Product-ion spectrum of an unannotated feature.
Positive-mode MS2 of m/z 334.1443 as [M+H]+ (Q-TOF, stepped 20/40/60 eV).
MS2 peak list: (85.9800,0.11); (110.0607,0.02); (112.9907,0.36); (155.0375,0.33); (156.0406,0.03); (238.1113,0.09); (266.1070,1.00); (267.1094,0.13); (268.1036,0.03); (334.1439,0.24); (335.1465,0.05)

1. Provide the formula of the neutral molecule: C16H20ClN5O
2. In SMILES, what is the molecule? CC(C)c1ncc(Cl)c(C(=O)N2CCCC2Cn2cccn2)n1
